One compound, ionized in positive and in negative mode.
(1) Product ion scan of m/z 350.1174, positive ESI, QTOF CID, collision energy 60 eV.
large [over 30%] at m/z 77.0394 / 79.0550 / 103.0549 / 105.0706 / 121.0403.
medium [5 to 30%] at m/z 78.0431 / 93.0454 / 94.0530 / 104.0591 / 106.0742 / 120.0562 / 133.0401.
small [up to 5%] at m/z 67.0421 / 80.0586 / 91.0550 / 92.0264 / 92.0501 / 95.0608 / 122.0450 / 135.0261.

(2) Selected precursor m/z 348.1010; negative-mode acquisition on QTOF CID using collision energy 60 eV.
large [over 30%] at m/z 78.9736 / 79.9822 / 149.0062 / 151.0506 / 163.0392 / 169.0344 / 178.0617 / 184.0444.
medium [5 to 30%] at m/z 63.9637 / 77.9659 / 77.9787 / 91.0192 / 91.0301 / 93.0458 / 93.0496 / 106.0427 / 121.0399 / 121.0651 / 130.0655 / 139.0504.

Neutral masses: 349.1101 from 350.1174 as [M+H]+; 349.1083 from 348.1010 as [M-H]-.
Q: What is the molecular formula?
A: C16H19N3O4S
Q: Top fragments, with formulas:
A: from the [M-H]- precursor, 184.0444 C8H10NO2S-; 178.0617 C8H8N3O2-; 151.0506 C7H7N2O2-; 79.9822 H2NO2S-; 78.9736 HNO2S-
Q: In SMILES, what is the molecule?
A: CCc1ccccc1S(=O)(=O)N1CC(c2cc(C(=O)OC)[nH]n2)C1
Q: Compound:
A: methyl 3-[1-(2-ethylbenzenesulfonyl)azetidin-3-yl]-1H-pyrazole-5-carboxylate
